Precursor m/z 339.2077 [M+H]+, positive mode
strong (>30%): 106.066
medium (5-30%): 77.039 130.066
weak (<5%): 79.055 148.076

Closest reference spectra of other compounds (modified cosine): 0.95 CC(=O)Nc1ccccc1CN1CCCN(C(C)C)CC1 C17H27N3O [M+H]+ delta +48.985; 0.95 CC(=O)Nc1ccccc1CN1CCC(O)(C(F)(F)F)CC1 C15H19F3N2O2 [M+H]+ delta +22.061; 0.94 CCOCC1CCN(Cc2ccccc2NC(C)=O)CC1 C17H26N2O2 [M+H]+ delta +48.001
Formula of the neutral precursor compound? C21H26N2O2
Precursor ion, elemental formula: C21H27N2O2+
Fragmentation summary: 148.076 C9H10NO+; 130.066 C9H8N+; 106.066 C7H8N+; 79.055 C6H7+; 77.039 C6H5+
Compound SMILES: CC(=O)Nc1ccccc1CN1CCC(Oc2ccc(C)cc2)CC1
Which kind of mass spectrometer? Bruker timsTOF Pro 2
CE: 60 eV
Collision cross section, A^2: 187.6
